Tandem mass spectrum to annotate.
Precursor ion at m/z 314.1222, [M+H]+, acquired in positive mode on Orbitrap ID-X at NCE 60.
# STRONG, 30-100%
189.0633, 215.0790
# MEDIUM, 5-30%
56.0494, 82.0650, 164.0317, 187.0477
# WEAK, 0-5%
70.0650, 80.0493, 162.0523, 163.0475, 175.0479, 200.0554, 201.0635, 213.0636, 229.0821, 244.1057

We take [M+H]+, so the intact neutral weighs 314.1222 - 1.0073 = 313.1149 Da.
Mass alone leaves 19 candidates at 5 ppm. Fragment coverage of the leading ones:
C13H14F3N5O -0.4 ppm, 100%
C11H19N7S2 +1.9 ppm, 99%
C14H19NO7 -3.9 ppm, 97%
C10H15N7O5 +4.7 ppm, 100%
Peak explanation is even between C13H14F3N5O and C10H15N7O5. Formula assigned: C13H14F3N5O (-0.4 ppm, RDBE 8).
Identify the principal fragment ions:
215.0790 C10H10F3N2+, loss of C3H5N3O
189.0633 C8H8F3N2+, loss of C5H7N3O
187.0477 C8H6F3N2+, loss of C5H9N3O
82.0650 C5H8N+, loss of C8H7F3N4O
56.0494 C3H6N+, loss of C10H9F3N4O
Suggested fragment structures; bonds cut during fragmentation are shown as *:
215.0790 *CCN(CC*)c1ccc(C(F)(F)F)cn1
What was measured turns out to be FC(F)(F)c1ccc(N2CCN(Cc3nnco3)CC2)nc1, i.e. C13H14F3N5O.
